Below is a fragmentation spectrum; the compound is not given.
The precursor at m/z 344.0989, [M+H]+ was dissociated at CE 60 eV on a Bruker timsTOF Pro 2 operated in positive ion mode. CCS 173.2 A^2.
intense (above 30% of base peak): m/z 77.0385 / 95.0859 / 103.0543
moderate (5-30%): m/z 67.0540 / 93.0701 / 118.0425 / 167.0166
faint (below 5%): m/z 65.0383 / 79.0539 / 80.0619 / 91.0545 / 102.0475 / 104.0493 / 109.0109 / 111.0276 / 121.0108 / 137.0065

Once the [M+H]+ adduct is accounted for, M = 344.0989 - 1.0073 = 343.0916 Da.
Mass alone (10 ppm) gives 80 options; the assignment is C15H21NO4S2, error +1.2 ppm, RDBE 6.
Taking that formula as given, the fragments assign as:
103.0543 C8H7+, loss of C7H15NO4S2
95.0859 C7H11+, loss of C8H11NO4S2
93.0701 C7H9+, loss of C8H13NO4S2
77.0385 C6H5+, loss of C9H17NO4S2; phenyl
67.0540 C5H7+, loss of C10H15NO4S2
With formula C15H21NO4S2, the structure that explains the spectrum is CC(NC1CS(=O)(=O)c2ccccc21)C1CCS(=O)(=O)CC1.
